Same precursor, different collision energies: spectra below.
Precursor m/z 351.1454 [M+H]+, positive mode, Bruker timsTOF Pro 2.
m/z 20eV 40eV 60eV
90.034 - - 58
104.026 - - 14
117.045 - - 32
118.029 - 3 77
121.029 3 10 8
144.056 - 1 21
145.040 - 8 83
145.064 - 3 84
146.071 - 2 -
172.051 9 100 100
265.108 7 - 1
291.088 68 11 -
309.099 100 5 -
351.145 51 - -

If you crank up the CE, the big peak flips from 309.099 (C16H13N4O3+) to 172.051 (C9H6N3O+).
FRAGMENTS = 309.099 C16H13N4O3+, 291.088 C16H11N4O2+, 172.051 C9H6N3O+, 145.064 C10H9O+, 144.056 C8H6N3+, 121.029 C7H5O2+, 118.029 C7H4NO+, 90.034 C6H4N+
FORMULA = C19H18N4O3
SMILES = O=C(OCCC)c1ccc(NC(=O)c2ccc(-n3cncn3)cc2)cc1
